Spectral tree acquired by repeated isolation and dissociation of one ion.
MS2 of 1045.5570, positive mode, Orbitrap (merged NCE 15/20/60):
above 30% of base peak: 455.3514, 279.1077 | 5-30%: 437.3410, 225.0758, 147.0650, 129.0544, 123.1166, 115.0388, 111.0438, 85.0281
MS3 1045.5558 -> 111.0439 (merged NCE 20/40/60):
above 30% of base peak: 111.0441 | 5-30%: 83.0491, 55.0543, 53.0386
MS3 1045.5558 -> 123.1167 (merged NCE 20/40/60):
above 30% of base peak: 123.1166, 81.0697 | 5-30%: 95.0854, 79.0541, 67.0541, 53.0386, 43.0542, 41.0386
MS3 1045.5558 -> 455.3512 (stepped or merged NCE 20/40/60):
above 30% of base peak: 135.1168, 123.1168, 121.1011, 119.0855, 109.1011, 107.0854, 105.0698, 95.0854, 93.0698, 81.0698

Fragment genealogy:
C52H85O21+ -(C46H78O19)-> C6H7O2+
C52H85O21+ -(C22H38O18)-> C30H47O3+
Q: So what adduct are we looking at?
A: [M+H]+
Q: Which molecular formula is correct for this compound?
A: C52H84O21
Q: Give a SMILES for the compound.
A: CC(C)=CC1CC(C)(O)C2C3CCC4C5(C)CCC(OC6OCC(O)C(OC7OC(CO)C(O)C(O)C7OC7OCC(O)C(O)C7O)C6OC6OC(C)C(O)C(O)C6O)C(C)(C)C5CCC4(C)C34COC2(C4)O1
Q: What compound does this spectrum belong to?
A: Jujuboside B
